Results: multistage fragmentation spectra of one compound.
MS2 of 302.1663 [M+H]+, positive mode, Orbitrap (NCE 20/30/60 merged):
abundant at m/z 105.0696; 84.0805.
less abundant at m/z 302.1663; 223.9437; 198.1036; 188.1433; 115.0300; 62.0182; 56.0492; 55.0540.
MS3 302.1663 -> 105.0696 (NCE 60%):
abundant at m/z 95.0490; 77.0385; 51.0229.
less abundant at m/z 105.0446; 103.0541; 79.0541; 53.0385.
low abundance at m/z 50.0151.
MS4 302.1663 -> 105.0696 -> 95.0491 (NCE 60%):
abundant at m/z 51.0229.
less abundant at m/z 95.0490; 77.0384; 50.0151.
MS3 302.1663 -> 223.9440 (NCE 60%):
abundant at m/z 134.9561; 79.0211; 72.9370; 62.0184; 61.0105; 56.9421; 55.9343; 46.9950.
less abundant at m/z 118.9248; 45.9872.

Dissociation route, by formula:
C17H21FN3O+ -(C9H12FN3O)-> C8H9+
{"formula": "C17H20FN3O", "smiles": "CC(c1ccccc1)N1CCC(Oc2ncc(F)cn2)CC1"}
